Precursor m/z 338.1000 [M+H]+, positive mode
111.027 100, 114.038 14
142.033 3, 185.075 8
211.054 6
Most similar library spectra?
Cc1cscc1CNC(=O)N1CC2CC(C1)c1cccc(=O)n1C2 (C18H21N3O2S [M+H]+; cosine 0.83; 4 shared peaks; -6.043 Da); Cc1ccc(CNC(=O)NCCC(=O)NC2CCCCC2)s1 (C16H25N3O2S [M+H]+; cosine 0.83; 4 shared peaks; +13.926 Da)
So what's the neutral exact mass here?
337.0919
Formulas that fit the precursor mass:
C13H13F2N7S (+1.8 ppm), C15H19N3O2S2 (+2.5 ppm), C10H17F2N7S2 (-8.2 ppm), C11H23Cl2F2N3S (-9.1 ppm), C13H21Cl2N3O3 (-9.7 ppm); 82 CHNOPSFCl formulas within 10 ppm
Provide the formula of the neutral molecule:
C15H19N3O2S2
Fragment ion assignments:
211.054 C9H11N2O2S+, 185.075 C8H13N2OS+, 114.038 C5H8NS+, 111.027 C6H7S+
Which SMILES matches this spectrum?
Cc1csc(C2CN(C(=O)NCc3cscc3C)CCO2)n1
Instrument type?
Bruker timsTOF Pro 2
CE:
40 eV
CCS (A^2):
172.3
